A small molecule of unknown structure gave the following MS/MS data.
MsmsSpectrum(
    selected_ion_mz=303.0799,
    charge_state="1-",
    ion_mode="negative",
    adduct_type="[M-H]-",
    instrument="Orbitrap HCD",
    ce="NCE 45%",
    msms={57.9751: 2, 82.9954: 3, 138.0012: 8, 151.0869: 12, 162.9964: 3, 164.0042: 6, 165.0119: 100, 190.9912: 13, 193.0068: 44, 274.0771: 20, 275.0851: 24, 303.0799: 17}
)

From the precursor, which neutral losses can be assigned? CO (carbon monoxide) to 275.0851
Candidate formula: C15H16N2O3S
Canonical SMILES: O=C(Nc1nc2cc3c(cc2s1)OCO3)C1CCCCC1
